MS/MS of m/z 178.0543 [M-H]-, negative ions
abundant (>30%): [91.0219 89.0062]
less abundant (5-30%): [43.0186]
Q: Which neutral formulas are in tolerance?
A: C6H13NO3S (-0.2 ppm), C4H7F2N5O (-1.6 ppm), C7H6FN5 (+4.8 ppm)
Q: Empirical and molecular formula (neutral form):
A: C6H13NO3S
Q: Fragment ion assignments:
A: 91.0219 C3H7OS-, 89.0062 C3H5OS-, 43.0186 C2H3O-
Q: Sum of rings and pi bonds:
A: 1
Q: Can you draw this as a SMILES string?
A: NC(CSCCCO)C(=O)O
Q: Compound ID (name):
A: Fudosteine
Q: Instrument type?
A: Orbitrap ID-X
Q: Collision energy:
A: NCE 60%
